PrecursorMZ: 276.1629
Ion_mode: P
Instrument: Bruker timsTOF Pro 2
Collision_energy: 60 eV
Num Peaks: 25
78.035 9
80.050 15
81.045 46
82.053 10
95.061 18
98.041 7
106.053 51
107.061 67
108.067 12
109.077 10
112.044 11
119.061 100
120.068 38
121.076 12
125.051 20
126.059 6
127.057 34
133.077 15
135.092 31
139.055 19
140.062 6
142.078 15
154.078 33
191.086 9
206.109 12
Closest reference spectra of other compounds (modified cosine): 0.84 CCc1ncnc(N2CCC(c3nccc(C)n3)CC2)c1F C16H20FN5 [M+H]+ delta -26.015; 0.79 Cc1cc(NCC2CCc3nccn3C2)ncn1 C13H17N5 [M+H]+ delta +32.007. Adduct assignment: [M+H]+. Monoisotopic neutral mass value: 275.1546. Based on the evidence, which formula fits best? C14H18FN5. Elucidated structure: CCc1ncnc(N2CCC(c3ncc[nH]3)CC2)c1F. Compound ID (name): 4-ethyl-5-fluoro-6-[4-(1H-imidazol-2-yl)piperidin-1-yl]pyrimidine.
